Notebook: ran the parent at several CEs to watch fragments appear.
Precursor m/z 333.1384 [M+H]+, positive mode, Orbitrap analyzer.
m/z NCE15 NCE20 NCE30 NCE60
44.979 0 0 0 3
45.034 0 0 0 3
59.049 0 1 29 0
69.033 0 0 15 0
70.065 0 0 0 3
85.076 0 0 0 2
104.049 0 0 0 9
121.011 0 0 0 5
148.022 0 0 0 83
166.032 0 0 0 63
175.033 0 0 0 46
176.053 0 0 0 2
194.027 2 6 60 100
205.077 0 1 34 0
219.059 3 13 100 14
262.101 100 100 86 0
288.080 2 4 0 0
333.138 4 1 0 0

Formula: C16H20N4O2S
Smiles: CCNC(=O)N1CCN(C(=O)c2nsc3ccc(C)cc23)CC1
